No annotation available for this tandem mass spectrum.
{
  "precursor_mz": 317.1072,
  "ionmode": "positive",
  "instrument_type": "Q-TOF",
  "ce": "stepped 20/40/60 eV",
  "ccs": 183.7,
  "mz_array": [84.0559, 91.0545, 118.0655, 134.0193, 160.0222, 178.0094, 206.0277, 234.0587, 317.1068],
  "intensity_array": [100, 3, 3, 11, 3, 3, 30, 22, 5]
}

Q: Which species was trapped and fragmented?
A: [M+H]+
Q: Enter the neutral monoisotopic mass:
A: 316.0994
Q: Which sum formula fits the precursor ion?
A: C15H17N4O2S+
Q: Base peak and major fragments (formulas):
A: 234.0587 C12H12NO2S+, 206.0277 C10H8NO2S+, 160.0222 C9H6NS+, 134.0193 C8H6S+, 84.0559 C3H6N3+
Q: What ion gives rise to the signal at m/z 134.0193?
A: C8H6S+
Q: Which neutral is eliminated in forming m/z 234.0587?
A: C3H5N3
Q: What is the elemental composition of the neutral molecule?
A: C15H16N4O2S
Q: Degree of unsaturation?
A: 10
Q: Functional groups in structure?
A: ester; aniline nitrogen; benzene ring; thiophene
Q: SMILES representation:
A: CCOC(=O)c1cc2cc(NCc3nncn3C)ccc2s1
Q: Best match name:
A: ethyl 5-{[(4-methyl-4H-1,2,4-triazol-3-yl)methyl]amino}-1-benzothiophene-2-carboxylate
